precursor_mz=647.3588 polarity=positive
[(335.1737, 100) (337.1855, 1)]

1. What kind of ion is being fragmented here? [2M+Na]+
2. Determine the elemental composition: C19H24N2O2
3. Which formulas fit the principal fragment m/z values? 335.1737 C19H24N2NaO2+
4. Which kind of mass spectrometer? Bruker timsTOF Pro 2
5. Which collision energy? 40 eV
6. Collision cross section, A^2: 263.1
